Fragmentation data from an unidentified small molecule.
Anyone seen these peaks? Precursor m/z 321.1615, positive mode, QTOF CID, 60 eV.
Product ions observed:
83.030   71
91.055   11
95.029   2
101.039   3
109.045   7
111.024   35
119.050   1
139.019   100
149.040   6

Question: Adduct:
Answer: [M+H]+
Question: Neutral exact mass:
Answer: 320.1536
Question: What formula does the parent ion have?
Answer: C17H22FN2O3+
Question: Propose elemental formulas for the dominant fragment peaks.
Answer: 139.019 C7H4FO2+, 111.024 C6H4FO+, 83.030 C5H4F+
Question: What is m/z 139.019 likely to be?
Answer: C7H4FO2+
Question: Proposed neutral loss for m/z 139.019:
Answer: C10H18N2O
Question: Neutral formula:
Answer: C17H21FN2O3
Question: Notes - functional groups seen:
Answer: amide, lactam, benzene ring, piperidine, aryl fluoride
Question: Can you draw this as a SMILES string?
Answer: CCOc1c(F)cccc1C(=O)N1CCCC2C(=O)N(C)CC21
